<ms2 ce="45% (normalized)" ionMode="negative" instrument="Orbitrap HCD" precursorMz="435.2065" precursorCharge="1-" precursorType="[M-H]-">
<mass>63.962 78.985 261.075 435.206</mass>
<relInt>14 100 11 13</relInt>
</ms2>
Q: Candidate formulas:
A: C20H34ClFN2O5 (-0.6 ppm), C19H34F2N4OS2 (-1.0 ppm), C21H32N4O4S (-1.5 ppm), C21H29FN4O5 (+3.6 ppm), C19H37ClF3O3P (+3.9 ppm); 66 CHNOPSFCl formulas within 5 ppm
Q: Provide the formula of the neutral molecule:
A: C21H32N4O4S
Q: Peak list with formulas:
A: 78.985 CH3O2S-, 63.962 O2S-
Q: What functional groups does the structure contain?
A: amide; tertiary amine; aniline nitrogen; sulfonamide; benzene ring; piperazine
Q: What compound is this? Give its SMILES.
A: c1cc(C)c(NS(C)(=O)=O)cc1C(=O)N1CCN(CC(=O)N2CCCCCC2)CC1
